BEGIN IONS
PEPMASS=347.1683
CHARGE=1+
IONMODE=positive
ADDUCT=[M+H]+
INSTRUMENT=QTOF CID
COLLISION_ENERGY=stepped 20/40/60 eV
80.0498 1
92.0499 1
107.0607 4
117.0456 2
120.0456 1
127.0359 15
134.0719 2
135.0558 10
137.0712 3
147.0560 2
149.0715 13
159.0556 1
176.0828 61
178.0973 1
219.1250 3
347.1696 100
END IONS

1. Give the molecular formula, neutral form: C18H20F2N4O
2. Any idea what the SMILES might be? o1c(C)c(C)c2c(N)nc(CN(CC)Cc3c(F)cccc3F)nc12
3. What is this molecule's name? 2-({[(2,6-difluorophenyl)methyl](ethyl)amino}methyl)-5,6-dimethylfuro[2,3-d]pyrimidin-4-amine
